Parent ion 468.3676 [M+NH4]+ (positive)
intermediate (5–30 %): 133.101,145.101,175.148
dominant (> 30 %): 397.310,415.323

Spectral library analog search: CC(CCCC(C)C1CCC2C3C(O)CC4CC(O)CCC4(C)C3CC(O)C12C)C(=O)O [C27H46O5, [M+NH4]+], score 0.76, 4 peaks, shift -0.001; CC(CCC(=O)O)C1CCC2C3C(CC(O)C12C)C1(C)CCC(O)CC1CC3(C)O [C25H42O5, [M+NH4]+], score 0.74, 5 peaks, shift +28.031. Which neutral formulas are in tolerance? C27H46O5 (-1.7 ppm), C20H43FN6O4 (+1.8 ppm), C28H50S2 (-3.6 ppm); 17 CHNOPSFCl formulas within 5 ppm. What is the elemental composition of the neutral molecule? C27H46O5. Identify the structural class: Steroids and steroid derivatives / Bile acids, alcohols and derivatives. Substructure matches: carboxylic acid, alcohol, steroid-type tetracycle. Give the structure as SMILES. CCC1C(O)C2C(CC(O)C3(C)C(C(C)CC(C)C(=O)O)CCC23)C2(C)CCC(O)CC12. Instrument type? Orbitrap ID-X, MSn scans merged into one pseudo-MS2. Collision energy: stepped or merged NCE 15/20/40/60.
